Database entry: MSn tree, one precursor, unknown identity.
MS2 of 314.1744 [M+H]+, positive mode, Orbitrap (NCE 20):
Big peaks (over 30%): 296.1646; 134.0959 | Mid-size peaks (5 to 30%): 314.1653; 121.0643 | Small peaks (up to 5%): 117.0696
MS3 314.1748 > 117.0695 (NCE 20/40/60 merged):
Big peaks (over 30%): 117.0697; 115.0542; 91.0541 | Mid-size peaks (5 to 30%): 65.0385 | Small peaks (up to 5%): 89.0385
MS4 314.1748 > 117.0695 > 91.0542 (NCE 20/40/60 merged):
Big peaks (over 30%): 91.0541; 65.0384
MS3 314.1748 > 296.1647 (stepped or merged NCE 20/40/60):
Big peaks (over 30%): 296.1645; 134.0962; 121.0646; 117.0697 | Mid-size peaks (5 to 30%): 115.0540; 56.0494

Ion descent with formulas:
C19H24NO3+ -(C10H15NO3)-> C9H9+ -(C2H2)-> C7H7+
C19H24NO3+ -(H2O)-> C19H22NO2+
Formula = C19H23NO3
Smiles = COc1ccc(CCC(=O)NCC(C)(O)c2ccccc2)cc1
